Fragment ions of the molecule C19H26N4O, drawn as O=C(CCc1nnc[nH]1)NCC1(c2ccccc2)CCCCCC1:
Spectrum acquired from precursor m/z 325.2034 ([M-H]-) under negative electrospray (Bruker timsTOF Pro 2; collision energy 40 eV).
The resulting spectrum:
**HIGH, >30%** 122.036 [C5H4N3O-] / 94.041 [C4H4N3-] / 325.204 [C19H25N4O-]
**MID, 5-30%** 151.063 [C6H7N4O-] / 152.071 [C6H8N4O-]
**LOW, <5%** 139.063 [C5H7N4O-] / 95.025
